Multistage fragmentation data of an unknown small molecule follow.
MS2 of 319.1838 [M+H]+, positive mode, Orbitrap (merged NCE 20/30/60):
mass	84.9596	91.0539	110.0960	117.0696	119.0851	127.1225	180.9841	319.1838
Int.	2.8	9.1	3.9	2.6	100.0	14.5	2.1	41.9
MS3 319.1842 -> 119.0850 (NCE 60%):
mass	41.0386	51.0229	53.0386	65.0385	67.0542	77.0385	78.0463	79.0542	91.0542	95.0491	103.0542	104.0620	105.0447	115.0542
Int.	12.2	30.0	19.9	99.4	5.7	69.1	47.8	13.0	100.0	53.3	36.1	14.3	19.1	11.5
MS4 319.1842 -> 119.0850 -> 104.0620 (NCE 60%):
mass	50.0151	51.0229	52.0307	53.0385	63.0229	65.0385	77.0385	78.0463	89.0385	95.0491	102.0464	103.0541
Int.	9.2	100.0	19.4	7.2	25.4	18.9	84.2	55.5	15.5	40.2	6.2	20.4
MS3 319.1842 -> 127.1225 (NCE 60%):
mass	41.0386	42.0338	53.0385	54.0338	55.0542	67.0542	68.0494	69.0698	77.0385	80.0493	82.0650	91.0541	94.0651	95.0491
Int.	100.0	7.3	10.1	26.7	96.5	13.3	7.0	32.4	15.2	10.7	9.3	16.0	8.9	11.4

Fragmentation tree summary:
C18H27N2OS+ -(C9H16N2OS)-> C9H11+ -(CH3)-> C8H8+
C18H27N2OS+ -(C11H12OS)-> C7H15N2+
MolecularFormula: C18H26N2OS. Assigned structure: Cc1cc(C)cc(CSCC(=O)NN=C2CCCCCC2)c1.
